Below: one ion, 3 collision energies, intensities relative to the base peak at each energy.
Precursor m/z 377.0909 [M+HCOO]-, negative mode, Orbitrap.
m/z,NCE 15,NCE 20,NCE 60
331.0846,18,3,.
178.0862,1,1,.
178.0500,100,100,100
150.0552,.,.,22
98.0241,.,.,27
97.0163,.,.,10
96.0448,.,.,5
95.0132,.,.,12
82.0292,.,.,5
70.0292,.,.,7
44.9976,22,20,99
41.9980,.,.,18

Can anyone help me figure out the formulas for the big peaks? 331.0846 C17H16ClN2O3-; 98.0241 C4H4NO2-; 95.0132 C5H3O2-; 41.9980 CNO-
Top-ranked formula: C17H17ClN2O3
Putative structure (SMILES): Cc1ccc(N2CC(C(=O)NCc3ccco3)CC2=O)cc1Cl
